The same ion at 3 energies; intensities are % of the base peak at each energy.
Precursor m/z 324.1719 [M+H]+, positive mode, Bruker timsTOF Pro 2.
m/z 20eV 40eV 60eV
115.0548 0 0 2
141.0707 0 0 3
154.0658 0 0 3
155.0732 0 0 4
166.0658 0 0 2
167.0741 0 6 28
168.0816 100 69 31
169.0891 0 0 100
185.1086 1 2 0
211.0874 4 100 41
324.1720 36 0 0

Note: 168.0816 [C12H10N+] is the top peak at low CE, replaced by 169.0891 [C12H11N+] once the energy is high.
1. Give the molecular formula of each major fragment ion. 211.0874 C13H11N2O+, 169.0891 C12H11N+, 168.0816 C12H10N+, 167.0741 C12H9N+
2. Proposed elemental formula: C19H21N3O2
3. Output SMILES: CN1CCCC(C(=O)NCc2ccc(-c3cccnc3)cc2)C1=O
